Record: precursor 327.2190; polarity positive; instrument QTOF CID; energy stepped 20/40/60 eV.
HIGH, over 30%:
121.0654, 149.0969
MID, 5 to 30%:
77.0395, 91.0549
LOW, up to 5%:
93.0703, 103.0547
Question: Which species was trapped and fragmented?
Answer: [M+H]+
Question: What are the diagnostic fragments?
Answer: 91.0549 = benzyl/tropylium, 77.0395 = phenyl
Question: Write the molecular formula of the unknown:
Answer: C19H26N4O
Question: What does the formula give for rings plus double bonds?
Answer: 9
Question: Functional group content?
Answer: tertiary amine; aniline nitrogen; benzene ring; piperazine
Question: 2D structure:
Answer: C1CN(c2nccnc2C)CCN1Cc1ccc(OCC)cc1C
